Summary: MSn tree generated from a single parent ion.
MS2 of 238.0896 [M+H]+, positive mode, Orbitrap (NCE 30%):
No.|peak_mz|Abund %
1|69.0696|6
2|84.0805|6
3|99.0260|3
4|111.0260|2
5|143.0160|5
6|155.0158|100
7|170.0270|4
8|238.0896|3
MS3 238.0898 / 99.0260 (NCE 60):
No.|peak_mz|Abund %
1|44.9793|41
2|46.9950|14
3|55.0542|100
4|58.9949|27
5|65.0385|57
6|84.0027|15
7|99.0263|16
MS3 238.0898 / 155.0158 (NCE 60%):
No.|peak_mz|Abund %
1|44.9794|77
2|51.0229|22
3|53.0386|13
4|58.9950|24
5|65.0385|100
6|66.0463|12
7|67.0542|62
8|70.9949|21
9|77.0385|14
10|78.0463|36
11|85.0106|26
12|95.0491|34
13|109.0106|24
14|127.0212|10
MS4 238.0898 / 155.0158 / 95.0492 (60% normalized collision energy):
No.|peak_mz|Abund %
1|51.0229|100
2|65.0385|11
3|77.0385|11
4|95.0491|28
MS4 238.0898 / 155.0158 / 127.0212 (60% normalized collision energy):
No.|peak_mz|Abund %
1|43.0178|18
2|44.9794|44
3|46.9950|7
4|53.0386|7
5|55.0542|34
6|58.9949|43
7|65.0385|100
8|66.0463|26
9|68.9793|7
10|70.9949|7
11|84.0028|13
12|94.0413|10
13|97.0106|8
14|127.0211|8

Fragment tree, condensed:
C12H16NO2S+, minus C7H9NO2 gives C5H7S+
C12H16NO2S+, minus C5H9N gives C7H7O2S+, minus COS gives C6H7O+
C12H16NO2S+, minus C5H9N gives C7H7O2S+, minus CO gives C6H7OS+
- Empirical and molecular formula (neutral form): C12H15NO2S
- Structure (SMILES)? c12sc(C(=O)O)cc1CN(C1CCCC1)C2
